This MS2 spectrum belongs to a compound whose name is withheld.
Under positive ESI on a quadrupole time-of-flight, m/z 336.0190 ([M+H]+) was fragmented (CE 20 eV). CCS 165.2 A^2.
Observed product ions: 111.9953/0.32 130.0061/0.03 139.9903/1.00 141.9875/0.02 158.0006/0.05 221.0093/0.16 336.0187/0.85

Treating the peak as [M+H]+ leaves a neutral of 336.0190 - 1.0073 = 335.0117 Da.
Elemental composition C12H9ClF3N3OS (+3.1 ppm, RDBE 8), picked from 100 formulas within 10 ppm.
Interpretation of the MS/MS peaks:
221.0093 C8H5ClF3N2+, loss of C4H5NOS
139.9903 C6H3ClNO+, loss of C6H7F3N2S
111.9953 C5H3ClN+, loss of C7H7F3N2OS
Annotated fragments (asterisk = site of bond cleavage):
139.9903 *C(=O)c1cc(Cl)ccn1
111.9953 *c1cc(Cl)ccn1
Compound: Cc1csc(N(CC(F)(F)F)C(=O)c2cc(Cl)ccn2)n1; Formula: C12H9ClF3N3OS
